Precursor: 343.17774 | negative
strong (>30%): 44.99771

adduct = [M+HCOO]-
candidate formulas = C17H22N4O (+0.6 ppm), C9H26N6O3S (+2.8 ppm), C14H23FN4O2 (-3.2 ppm), C15H27N2O2P (-5.0 ppm); 8 CHNOPSFCl formulas within 5 ppm
formula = C17H22N4O
smiles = CCC(=O)NCc1cccc(-n2cc(C3CCCC3)nn2)c1
instrument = Orbitrap ID-X
collision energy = 60% (normalized)
